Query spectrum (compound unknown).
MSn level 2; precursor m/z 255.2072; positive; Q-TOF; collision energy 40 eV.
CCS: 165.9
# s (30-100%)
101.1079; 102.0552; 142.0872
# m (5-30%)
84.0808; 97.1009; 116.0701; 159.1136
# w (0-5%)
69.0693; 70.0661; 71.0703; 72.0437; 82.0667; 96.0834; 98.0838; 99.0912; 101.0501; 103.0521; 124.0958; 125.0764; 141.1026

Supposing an [M+H]+ ion, M works out to 255.2072 - 1.0073 = 254.1999 Da.
With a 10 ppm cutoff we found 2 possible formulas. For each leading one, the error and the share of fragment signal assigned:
C14H26N2O2 +1.9 ppm, 90%
C7H23FN8O +8.0 ppm, 25%
With C14H26N2O2, the peak at m/z 142.0872 becomes C7H12NO2+; with C7H23FN8O it stays unassigned.
Fragment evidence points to C14H26N2O2; deviation +1.9 ppm, 3 rings plus double bonds.
Annotated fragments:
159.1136 C7H15N2O2+, loss of C7H12
142.0872 C7H12NO2+, loss of C7H15N
116.0701 C5H10NO2+, loss of C9H17N
102.0552 C4H8NO2+, loss of C10H19N
101.1079 C5H13N2+, loss of C9H14O2
97.1009 C7H13+, loss of C7H14N2O2
84.0808 C5H10N+, loss of C9H17NO2
69.0693 C5H9+, loss of C9H18N2O2
Interpreted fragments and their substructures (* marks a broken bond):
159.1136 *OCC(=O)N1CCNCC1C
101.1079 *N1CCNCC1C
97.1009 *C1CCCC(C)C1
84.0808 *CCNCC(*)C
The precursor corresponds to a C14H26N2O2 species with structure CC1CCCC(OCC(=O)N2CCNCC2C)C1.
